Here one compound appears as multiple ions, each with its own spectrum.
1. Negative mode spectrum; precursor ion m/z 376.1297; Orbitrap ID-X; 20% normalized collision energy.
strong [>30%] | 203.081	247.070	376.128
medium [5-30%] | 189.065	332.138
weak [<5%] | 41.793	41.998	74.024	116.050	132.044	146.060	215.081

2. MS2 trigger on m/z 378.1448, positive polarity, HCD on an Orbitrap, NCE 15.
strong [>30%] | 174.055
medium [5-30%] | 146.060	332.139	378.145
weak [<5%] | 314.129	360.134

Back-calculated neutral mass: 377.1370 from 376.1297 as [M-H]-; 377.1375 from 378.1448 as [M+H]+.
{"formula": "C21H19N3O4", "fragments": "from the [M+H]+ precursor, 360.134 C21H18N3O3+; 332.139 C20H18N3O2+; 314.129 C20H16N3O+; 174.055 C10H8NO2+; 146.060 C9H8NO+", "class": "Carboxylic acids and derivatives / Amino acids, peptides, and analogues", "smiles": "O=C(CN1Cc2ccccc2C1=O)NC(Cc1c[nH]c2ccccc12)C(=O)O"}
